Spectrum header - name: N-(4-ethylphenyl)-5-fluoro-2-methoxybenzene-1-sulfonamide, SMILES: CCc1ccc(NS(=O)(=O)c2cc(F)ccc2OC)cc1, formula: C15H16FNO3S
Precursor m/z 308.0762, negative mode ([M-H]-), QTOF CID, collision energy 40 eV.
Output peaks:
+++ [above 30% of base peak]: 228.0834	120.0820	119.0742	292.0452	229.0909. ++ [5-30%]: 213.0603	126.0127	214.0665.
